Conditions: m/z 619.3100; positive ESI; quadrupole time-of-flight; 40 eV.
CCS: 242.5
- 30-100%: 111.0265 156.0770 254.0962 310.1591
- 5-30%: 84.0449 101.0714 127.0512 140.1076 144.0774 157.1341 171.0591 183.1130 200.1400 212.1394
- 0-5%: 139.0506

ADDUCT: [2M+H]+
FORMULA: C15H23N3O2S
RDBE: 6
SMILES: Cc1ccc(CNC(=O)NC2CC(=O)N(C(C)(C)C)C2)s1
